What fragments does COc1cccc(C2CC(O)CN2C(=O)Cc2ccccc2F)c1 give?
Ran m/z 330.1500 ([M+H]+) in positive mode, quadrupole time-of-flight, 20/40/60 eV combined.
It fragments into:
strong (>30%): 330.1511 159.0813 144.0578 109.0452
medium (5-30%): 196.0778 176.1077 127.0548
Collision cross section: 175.0
